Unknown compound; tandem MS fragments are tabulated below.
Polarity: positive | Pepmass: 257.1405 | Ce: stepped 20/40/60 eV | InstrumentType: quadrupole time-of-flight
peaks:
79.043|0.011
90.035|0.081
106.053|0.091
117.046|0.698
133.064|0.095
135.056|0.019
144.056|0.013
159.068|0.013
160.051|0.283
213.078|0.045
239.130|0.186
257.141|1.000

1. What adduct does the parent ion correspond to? [M+H]+
2. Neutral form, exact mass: 256.1324
3. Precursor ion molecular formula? C14H17N4O+
4. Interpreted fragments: 239.130 C14H15N4+; 213.078 C11H9N4O+; 160.051 C8H6N3O+; 117.046 C7H5N2+; 106.053 C6H6N2+; 90.035 C6H4N+
5. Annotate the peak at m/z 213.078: C11H9N4O+
6. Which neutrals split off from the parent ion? H2O (water) to 239.130
7. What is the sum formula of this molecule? C14H16N4O
8. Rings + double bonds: 9
9. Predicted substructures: amide; nitrile; pyridine
10. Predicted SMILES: CCC(C#N)(CC)C(=O)Nc1cc2cc[nH]c2cn1
